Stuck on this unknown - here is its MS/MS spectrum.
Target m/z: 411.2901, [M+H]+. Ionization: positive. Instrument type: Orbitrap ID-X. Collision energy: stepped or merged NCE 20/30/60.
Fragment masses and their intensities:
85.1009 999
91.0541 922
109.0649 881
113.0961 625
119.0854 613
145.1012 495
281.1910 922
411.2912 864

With [M+H]+ as the ion type, we get M = 411.2901 - 1.0073 = 410.2828.
Candidates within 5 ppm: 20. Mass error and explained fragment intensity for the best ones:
C20H38N6OS +0.1 ppm, 83%
C24H39FO4 -1.0 ppm, 100%
C27H38O3 +1.8 ppm, 100%
C22H39ClN4O +3.9 ppm, 83%
Tied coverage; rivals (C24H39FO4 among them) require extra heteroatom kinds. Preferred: C27H38O3, +1.8 ppm, RDBE 9.
Proposed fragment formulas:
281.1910 C20H25O+, loss of C7H14O2
145.1012 C11H13+, loss of C16H26O3
119.0854 C9H11+, loss of C18H28O3
113.0961 C7H13O+, loss of C20H26O2
109.0649 C7H9O+, loss of C20H30O2
91.0541 C7H7+, loss of C20H32O3
85.1009 C6H13+, loss of C21H26O3
Cleaved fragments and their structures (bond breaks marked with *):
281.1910 *C1(C#C)CCC2C3CCC4=CC(=O)CCC4C3CCC21C
113.0961 *C(=O)CCCCCC
109.0649 *CC1=CC(=O)CCC1*
85.1009 *CCCCCC
Everything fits norethisteroneenanthate, C27H38O3, SMILES C#CC1(OC(=O)CCCCCC)CCC2C3CCC4=CC(=O)CCC4C3CCC21C.
